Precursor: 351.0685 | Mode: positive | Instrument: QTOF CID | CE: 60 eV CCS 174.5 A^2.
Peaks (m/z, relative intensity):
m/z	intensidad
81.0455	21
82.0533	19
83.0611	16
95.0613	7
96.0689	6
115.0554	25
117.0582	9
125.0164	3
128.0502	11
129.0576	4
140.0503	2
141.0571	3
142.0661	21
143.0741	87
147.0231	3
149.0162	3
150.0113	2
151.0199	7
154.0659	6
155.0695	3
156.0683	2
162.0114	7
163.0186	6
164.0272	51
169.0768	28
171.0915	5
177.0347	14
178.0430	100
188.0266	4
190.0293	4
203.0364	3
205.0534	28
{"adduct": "[M+H]+", "formula": "C15H15ClN4O2S", "smiles": "Cn1cnc(S(=O)(=O)N2CCn3c(cc4ccc(Cl)cc43)C2)c1"}
